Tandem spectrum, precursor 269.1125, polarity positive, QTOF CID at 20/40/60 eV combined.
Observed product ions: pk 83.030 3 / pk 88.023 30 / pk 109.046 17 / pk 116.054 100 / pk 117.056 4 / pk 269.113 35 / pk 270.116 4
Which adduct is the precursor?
[M+H]+
Mass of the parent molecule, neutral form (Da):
268.1046
Annotate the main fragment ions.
116.054 C5H10NS+, 109.046 C7H6F+, 88.023 C3H6NS+
Which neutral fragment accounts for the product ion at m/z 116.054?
C8H8FNO
Neutral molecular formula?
C13H17FN2OS
Unsaturation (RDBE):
6
Elucidated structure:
C1CN(CC(=O)NCc2ccc(F)cc2)CCS1
Any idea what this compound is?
N-[(4-fluorophenyl)methyl]-2-(thiomorpholin-4-yl)acetamide
